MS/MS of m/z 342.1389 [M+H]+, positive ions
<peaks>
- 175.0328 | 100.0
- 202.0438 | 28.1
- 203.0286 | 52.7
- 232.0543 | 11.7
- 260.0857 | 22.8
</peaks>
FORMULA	C17H19N5OS
FRAGMENTS	260.0857 C13H14N3OS+; 232.0543 C11H10N3OS+; 203.0286 C10H7N2OS+; 202.0438 C10H8N3S+; 175.0328 C9H7N2S+
RDBE	11
GROUPS	amide, pyridine, imidazole, thiazole
SMILES	C(CCn1ccnc1C)NC(=O)Cc1csc(-c2ccccn2)n1
INSTRUMENT	Bruker timsTOF Pro 2
COLLISION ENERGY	40 eV
CCS	170.4
